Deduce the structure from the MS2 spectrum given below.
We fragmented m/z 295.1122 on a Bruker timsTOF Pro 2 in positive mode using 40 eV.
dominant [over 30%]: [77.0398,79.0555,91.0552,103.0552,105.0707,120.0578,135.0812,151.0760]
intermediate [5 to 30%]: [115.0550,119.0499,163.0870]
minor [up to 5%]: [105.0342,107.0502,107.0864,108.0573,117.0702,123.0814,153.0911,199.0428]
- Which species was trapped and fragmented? [M+H]+
- Neutral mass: 294.1038
- Peak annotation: 135.0812 C9H11O+; 105.0707 C8H9+; 103.0552 C8H7+
- The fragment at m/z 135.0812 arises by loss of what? C5H8N2O2S
- Any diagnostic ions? 91.0552 = benzyl/tropylium, 77.0398 = phenyl
- Identify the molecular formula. C14H18N2O3S
- What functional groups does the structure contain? methoxy, benzene ring, pyrazole
- SMILES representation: CCc1cc(S(=O)(=O)n2nc(C)cc2C)ccc1OC
